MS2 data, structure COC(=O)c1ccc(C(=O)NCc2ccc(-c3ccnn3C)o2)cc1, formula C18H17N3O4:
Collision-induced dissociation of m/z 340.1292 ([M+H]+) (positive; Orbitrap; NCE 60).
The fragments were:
BIG PEAKS, over 30%	161.0709 163.0388
MID-SIZE PEAKS, 5 to 30%	79.0539 104.0492 105.0332 106.0648 118.0523 123.0437 133.0758 134.0597 135.0439 147.0552 163.0503 237.1028
SMALL PEAKS, up to 5%	92.0491 95.0488 103.0176 109.0393
